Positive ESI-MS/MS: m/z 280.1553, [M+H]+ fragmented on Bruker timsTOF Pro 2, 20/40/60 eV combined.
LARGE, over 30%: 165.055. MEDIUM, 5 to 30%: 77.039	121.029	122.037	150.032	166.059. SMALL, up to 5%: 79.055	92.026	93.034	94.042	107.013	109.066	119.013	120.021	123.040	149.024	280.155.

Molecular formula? C15H21NO4
Name: 4-(2,3-dimethoxybenzoyl)-6-methyl-1,4-oxazepane
Structure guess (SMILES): COc1cccc(C(=O)N2CCOCC(C)C2)c1OC
